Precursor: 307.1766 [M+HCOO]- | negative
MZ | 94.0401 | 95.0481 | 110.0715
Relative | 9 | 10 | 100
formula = C14H22N4O
smiles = CC(C)c1nncn1CCNC(=O)C1CC1C1CC1
instrument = Bruker timsTOF Pro 2
collision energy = 40 eV
ccs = 251.8
